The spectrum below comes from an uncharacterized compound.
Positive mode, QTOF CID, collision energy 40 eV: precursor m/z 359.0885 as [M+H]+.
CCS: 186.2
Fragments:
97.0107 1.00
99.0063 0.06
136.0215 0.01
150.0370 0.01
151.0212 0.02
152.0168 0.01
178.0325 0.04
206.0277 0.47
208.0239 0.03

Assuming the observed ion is [M+H]+, M is 359.0885 - 1.0073 = 358.0812 Da.
Accurate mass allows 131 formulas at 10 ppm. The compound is C18H18N2O2S2 (+0.7 ppm, 11 rings plus double bonds).
Fragment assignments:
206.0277 C10H8NO2S+, loss of C8H11NS
178.0325 C9H8NOS+, loss of C9H11NOS
97.0107 C5H5S+, loss of C13H14N2O2S
Cleaved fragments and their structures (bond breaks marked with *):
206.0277 *C(=O)c1ccc2c(c1)NC(=O)CCS2
178.0325 *c1ccc2c(c1)NC(=O)CCS2
97.0107 *Cc1cccs1
Identified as C=CCN(Cc1cccs1)C(=O)c1ccc2c(c1)NC(=O)CCS2 (molecular formula C18H18N2O2S2).
